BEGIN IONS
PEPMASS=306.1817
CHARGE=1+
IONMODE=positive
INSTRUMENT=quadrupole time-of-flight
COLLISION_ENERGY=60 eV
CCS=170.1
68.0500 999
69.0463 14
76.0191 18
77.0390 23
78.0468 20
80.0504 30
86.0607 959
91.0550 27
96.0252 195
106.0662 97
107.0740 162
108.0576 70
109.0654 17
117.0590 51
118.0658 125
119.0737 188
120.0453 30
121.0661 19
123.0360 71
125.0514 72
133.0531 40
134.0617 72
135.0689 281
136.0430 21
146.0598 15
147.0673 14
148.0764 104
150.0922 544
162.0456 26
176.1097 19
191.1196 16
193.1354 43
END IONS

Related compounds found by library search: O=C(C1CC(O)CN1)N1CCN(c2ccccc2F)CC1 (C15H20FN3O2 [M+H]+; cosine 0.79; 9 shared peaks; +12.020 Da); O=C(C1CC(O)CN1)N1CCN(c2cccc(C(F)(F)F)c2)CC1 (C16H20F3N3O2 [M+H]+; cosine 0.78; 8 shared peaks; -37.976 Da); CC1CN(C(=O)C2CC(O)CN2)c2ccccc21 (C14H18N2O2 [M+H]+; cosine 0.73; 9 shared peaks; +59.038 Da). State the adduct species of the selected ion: [M+H]+. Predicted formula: C16H23N3O3. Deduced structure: COc1cccc(N2CCN(C(=O)C3CC(O)CN3)CC2)c1.
